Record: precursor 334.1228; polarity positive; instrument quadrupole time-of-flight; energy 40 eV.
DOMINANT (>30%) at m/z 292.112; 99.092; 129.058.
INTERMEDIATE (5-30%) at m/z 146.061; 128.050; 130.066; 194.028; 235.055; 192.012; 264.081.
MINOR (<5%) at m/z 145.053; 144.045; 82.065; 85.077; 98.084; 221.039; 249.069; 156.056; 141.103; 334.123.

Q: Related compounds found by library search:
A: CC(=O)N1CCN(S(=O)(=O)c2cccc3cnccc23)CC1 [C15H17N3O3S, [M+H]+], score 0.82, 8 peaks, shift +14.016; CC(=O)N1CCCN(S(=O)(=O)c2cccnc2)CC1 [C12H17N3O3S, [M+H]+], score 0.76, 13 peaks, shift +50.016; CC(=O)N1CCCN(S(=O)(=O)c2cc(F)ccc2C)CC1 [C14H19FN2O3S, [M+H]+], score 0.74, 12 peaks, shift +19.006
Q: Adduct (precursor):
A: [M+H]+
Q: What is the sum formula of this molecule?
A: C16H19N3O3S
Q: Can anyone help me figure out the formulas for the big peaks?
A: 292.112 C14H18N3O2S+; 235.055 C11H11N2O2S+; 194.028 C9H8NO2S+; 192.012 C9H6NO2S+; 130.066 C9H8N+; 129.058 C9H7N+; 128.050 C9H6N+; 99.092 C5H11N2+
Q: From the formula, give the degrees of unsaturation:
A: 9
Q: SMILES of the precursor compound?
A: c1cc2c(S(=O)(=O)N3CCCN(C(C)=O)CC3)cccc2cn1
Q: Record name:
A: 1-[4-(isoquinoline-5-sulfonyl)-1,4-diazepan-1-yl]ethan-1-one
